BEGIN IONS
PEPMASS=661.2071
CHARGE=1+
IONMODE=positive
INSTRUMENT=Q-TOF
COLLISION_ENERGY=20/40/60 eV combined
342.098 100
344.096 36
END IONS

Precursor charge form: [2M+Na]+
Computed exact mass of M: 319.1088
What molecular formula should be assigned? C16H18ClN3O2
